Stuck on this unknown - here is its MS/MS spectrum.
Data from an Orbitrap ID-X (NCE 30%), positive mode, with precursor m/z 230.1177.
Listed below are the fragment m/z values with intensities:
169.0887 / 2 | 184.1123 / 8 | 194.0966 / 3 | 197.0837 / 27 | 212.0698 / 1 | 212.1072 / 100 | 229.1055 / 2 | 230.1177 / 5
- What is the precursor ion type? [M+H]+
- What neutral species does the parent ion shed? H2O (water) to 212.1072, H4O2 (two waters) to 194.0966, CH2O2 (formic acid (or H2O + CO)) to 184.1123
- Chemical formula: C14H15NO2
- Common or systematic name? 2-(2,5-dimethyl-1H-pyrrol-1-yl)-5-methylbenzoic acid
- Structure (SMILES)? Cc1ccc(-n2c(C)ccc2C)c(C(=O)O)c1
